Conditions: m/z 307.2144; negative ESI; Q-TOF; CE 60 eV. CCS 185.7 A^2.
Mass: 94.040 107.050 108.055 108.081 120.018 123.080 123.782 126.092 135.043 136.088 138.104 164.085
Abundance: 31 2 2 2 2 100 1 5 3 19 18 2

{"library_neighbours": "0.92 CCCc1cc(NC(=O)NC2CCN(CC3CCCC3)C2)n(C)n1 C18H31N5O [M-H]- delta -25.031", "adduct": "[M-H]-", "neutral_mass": "308.2212", "candidate_formulas": "C9H28N10S (-0.8 ppm), C16H28N4O2 (+1.5 ppm), C13H29FN4O3 (-2.2 ppm), C15H33ClN2O2 (-4.5 ppm); 10 CHNOPSFCl formulas within 10 ppm", "formula": "C16H28N4O2", "fragments": "136.088 C7H10N3-; 123.080 C8H11O-; 94.040 C4H4N3-", "smiles": "CCCc1cc(NC(=O)N2CC(C)(C)OC(C)(C)C2)n(C)n1"}
